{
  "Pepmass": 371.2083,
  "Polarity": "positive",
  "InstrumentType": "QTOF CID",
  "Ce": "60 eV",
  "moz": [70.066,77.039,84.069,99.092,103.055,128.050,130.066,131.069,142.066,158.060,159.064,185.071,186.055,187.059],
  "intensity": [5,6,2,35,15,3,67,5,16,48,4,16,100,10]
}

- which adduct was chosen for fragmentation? [M+H]+
- Formula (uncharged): C20H26N4O3
- Anyone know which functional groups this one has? amide; phenol; tertiary amine; benzene ring; pyridine; piperazine
- Give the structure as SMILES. Cc1cccc2c(O)c(C(=O)N3CCN(CC(=O)NC(C)C)CC3)cnc12
